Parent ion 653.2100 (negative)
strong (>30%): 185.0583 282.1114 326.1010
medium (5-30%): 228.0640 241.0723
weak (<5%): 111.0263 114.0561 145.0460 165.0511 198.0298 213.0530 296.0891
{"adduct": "[2M-H]-", "neutral_mass": "327.1082", "formula": "C16H16F3NO3", "smiles": "O=C(O)C1CCN(C(=O)C2CC2c2ccc(C(F)(F)F)cc2)C1", "name": "1-{2-[4-(trifluoromethyl)phenyl]cyclopropanecarbonyl}pyrrolidine-3-carboxylic acid", "instrument": "Bruker timsTOF Pro 2", "collision_energy": "60 eV", "ccs": "241.5"}
